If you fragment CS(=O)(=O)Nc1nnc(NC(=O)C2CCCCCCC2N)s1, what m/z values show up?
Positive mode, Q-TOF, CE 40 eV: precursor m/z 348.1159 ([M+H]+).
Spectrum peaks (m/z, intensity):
**large, over 30%** 116.0155	195.0010
**medium, 5 to 30%** 109.1014 [C8H13+]	141.9949	143.0026 [C3H3N4OS+]	154.1228 [C9H16NO+]	220.9802 [C4H5N4O3S2+]
**small, up to 5%** 67.0546 [C5H7+]	73.9940	91.0548 [C7H7+]	93.0700 [C7H9+]	95.0860 [C7H11+]	114.1278 [C7H16N+]	137.0964 [C9H13O+]	176.9910 [C3H5N4OS2+]	196.9984
Ion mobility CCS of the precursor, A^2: 186.8
